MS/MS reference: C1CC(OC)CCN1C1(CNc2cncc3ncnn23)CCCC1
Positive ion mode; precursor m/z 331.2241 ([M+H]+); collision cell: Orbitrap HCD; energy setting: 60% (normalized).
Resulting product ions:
peakList = [
    (42.0337,4,"C2H4N+"),
    (53.0384,5,"C4H5+"),
    (55.0540,16,"C4H7+"),
    (56.0493,29,"C3H6N+"),
    (67.0539,3,"C5H7+"),
    (79.0539,30,"C6H7+"),
    (81.0696,84,"C6H9+"),
    (82.0397,6),
    (84.0804,100,"C5H10N+"),
    (100.0502,4),
    (109.0506,34),
    (116.1067,12,"C6H14NO+"),
    (136.0615,94,"C5H6N5+"),
    (148.0615,7,"C6H6N5+")
]
